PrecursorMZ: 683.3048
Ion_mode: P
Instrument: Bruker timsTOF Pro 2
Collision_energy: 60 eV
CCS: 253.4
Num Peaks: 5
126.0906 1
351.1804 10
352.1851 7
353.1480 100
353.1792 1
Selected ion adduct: [2M+Na]+. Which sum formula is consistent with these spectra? C18H22N2O4. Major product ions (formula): 353.1480 C18H22N2NaO4+. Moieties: amide, lactam, benzene ring. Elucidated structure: C1(N2CC(C(=O)NCc3cccc4c3OCO4)CC2=O)CCCC1.
